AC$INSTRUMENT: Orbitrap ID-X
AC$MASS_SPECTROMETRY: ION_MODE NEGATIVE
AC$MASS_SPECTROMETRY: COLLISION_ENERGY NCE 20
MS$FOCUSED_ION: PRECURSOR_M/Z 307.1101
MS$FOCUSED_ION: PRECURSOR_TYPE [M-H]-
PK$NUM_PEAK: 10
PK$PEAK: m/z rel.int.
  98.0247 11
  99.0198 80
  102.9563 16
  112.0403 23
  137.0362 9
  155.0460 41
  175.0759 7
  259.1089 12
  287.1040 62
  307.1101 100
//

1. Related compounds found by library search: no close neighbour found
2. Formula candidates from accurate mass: C15H17FN2O4 (+0.5 ppm), C15H23ClF2S (-1.1 ppm), C11H21F4O3P (+3.0 ppm), C18H16N2O3 (+4.2 ppm), C13H22FO5P (-4.9 ppm); 24 CHNOPSFCl formulas within 5 ppm
3. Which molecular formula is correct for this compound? C15H17FN2O4
4. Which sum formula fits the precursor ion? C15H16FN2O4-
5. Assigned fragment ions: 287.1040 C15H15N2O4-; 259.1089 C14H15N2O3-; 155.0460 C6H7N2O3-; 112.0403 C5H6NO2-; 99.0198 C3H3N2O2-
6. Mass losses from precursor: FH (hydrogen fluoride) to 287.1040
7. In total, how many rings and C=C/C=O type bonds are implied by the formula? 8
8. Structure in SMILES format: COC(CNC(=O)CN1C(=O)CCC1=O)c1cccc(F)c1
